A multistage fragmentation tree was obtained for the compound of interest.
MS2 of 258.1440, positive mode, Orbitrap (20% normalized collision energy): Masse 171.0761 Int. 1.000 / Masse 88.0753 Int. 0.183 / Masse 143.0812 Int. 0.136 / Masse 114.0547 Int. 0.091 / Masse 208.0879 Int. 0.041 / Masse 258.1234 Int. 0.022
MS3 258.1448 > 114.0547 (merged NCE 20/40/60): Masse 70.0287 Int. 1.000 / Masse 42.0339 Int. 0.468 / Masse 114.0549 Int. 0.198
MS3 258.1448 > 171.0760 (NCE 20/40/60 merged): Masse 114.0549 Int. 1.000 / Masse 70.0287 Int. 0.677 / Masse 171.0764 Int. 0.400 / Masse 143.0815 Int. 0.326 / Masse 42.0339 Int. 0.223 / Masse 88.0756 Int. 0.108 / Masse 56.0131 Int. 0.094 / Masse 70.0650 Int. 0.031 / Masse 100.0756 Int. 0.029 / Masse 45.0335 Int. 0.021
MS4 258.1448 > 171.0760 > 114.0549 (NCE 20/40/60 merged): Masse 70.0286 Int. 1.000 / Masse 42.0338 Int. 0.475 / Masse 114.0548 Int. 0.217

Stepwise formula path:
C11H20N3O4+ -(C6H12N2O2)-> C5H8NO2+
C11H20N3O4+ -(C4H9NO)-> C7H11N2O3+ -(C2H3NO)-> C5H8NO2+
State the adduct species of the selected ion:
[M+H]+
Anyone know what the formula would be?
C11H19N3O4
Proposed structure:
O=C(CNC(=O)N1CCOCC1)N1CCOCC1
